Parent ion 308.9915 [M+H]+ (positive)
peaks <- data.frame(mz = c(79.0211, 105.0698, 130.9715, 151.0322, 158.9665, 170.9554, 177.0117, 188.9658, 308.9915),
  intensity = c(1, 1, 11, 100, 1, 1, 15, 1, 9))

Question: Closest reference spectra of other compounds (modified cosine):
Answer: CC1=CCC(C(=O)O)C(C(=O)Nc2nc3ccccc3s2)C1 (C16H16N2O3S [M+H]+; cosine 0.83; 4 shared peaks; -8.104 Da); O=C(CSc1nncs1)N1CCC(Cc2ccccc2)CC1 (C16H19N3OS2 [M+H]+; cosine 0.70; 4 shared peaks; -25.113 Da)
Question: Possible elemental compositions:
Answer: C13H9ClN2OS2 (-0.8 ppm), C12H5ClN2O6 (+2.0 ppm), C10H7ClF2N2O3S (+2.7 ppm), C15H4ClF3O2 (-3.1 ppm), C14H10ClO2PS (+4.7 ppm); 41 CHNOPSFCl formulas within 5 ppm
Question: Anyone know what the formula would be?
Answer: C13H9ClN2OS2
Question: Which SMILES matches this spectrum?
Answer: O=C(Cc1ccc(Cl)s1)Nc1nc2ccccc2s1
Question: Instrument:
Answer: Orbitrap ID-X
Question: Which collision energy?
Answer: NCE 30%
